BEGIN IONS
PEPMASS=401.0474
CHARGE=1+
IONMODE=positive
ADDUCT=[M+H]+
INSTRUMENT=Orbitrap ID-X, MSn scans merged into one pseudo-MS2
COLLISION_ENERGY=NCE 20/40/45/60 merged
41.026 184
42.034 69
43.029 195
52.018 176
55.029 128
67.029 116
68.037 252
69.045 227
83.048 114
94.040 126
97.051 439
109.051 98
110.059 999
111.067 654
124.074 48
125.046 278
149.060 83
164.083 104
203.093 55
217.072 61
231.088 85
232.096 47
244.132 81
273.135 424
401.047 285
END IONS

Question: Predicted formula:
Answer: C14H17IN4O2
Question: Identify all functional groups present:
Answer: methoxy; benzene ring; pyrimidine
Question: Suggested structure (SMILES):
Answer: n1c(N)ncc(Oc2cc(I)c(OC)cc2C(C)C)c1N
